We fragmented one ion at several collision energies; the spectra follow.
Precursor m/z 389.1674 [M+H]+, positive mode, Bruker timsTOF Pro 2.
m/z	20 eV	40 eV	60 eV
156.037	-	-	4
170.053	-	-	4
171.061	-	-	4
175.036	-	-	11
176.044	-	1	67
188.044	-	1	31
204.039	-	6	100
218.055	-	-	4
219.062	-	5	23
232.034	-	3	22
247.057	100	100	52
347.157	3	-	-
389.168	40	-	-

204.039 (C12H6F2O+) becomes the base peak at high energy, while 247.057 (C14H9F2O2+) holds that role at low energy.
Based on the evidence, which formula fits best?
C21H22F2N2O3
Canonical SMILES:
O=C(C)NC1CCN(C(=O)c2ccc(-c3ccc(OC)cc3F)cc2F)CC1
